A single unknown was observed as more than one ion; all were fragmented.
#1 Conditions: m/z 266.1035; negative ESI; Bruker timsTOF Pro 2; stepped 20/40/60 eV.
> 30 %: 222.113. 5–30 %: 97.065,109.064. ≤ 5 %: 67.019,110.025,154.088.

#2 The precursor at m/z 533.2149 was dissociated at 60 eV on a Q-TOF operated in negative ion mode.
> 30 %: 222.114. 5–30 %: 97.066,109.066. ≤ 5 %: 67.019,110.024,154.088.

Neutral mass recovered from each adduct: 267.1108 from 266.1035 as [M-H]-, 267.1111 from 533.2149 as [2M-H]-.
FORMULA: C13H17NO5
FRAGMENTS: from the [M-H]- precursor, 222.113 C12H16NO3-, 97.065 C6H9O-
SMILES: O=C(O)c1ccc(C(=O)NCC2CCCCC2O)o1
